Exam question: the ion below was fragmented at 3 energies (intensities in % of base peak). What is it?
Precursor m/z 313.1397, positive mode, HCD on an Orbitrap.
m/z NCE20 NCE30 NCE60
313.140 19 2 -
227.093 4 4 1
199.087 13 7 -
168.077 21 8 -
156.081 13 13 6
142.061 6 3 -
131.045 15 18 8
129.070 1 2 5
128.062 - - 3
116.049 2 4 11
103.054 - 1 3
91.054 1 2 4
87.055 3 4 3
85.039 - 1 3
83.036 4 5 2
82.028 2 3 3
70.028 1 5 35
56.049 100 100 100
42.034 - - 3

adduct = [M+H]+
formula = C15H16N6O2
smiles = O=C1NCCN1C(=O)N1CC(n2cc(-c3ccccc3)nn2)C1
